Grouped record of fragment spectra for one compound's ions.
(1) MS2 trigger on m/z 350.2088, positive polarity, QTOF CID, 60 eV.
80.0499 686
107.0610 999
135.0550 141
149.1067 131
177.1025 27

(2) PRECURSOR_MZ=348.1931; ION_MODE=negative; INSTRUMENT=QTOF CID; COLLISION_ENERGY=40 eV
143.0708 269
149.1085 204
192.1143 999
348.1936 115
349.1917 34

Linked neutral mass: 349.2015 from 350.2088 as [M+H]+; 349.2004 from 348.1931 as [M-H]-
{"formula": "C18H27N3O4", "fragments": "from the [M-H]- precursor, 192.1143 C10H14N3O-; 149.1085 C9H13N2-; 143.0708 C7H11O3-", "smiles": "CCCn1ncc(C(=O)NCC(C(=O)O)C2CCOCC2)c1C1CC1", "name": "3-[(5-cyclopropyl-1-propyl-1H-pyrazol-4-yl)formamido]-2-(oxan-4-yl)propanoic acid"}
